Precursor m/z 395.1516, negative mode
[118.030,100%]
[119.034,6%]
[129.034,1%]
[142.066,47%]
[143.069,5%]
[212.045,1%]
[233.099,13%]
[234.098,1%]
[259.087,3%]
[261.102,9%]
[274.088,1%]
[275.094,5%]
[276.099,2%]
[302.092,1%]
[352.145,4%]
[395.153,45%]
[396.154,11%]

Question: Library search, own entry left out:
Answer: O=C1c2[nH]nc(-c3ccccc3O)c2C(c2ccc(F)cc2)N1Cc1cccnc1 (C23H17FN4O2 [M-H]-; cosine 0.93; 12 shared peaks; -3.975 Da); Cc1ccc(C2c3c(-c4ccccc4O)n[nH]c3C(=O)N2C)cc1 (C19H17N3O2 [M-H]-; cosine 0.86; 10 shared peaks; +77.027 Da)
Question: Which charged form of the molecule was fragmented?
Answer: [M-H]-
Question: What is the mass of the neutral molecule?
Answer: 396.1586
Question: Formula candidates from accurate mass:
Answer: C24H20N4O2 (+0.6 ppm), C18H22F2N4O4 (-5.1 ppm), C15H28N2O8S (+5.7 ppm), C16H25ClN8S (-5.7 ppm), C21H30ClO3P (-8.2 ppm); 124 CHNOPSFCl formulas within 10 ppm
Question: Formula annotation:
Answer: C24H20N4O2
Question: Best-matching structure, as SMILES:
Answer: n1cccc(CN2C(=O)c3[nH]nc(-c4ccccc4O)c3C2c2ccc(C)cc2)c1
Question: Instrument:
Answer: Bruker timsTOF Pro 2
Question: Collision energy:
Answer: 40 eV
Question: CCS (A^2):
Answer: 198.7
